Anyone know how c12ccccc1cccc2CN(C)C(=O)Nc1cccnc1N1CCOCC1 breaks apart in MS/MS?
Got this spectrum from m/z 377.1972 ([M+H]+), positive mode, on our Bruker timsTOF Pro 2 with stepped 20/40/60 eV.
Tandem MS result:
mass_to_charge:115.055; height:93
mass_to_charge:119.025; height:21; ann:C6H3N2O+
mass_to_charge:120.056; height:185; ann:C6H6N3+
mass_to_charge:134.072; height:73; ann:C7H8N3+
mass_to_charge:136.051; height:50; ann:C6H6N3O+
mass_to_charge:141.070; height:1000; ann:C11H9+
mass_to_charge:162.067; height:370; ann:C8H8N3O+
mass_to_charge:172.113; height:173; ann:C12H14N+
mass_to_charge:206.093; height:993; ann:C10H12N3O2+
mass_to_charge:377.198; height:225; ann:C22H25N4O2+
CCS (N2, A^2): 186.8
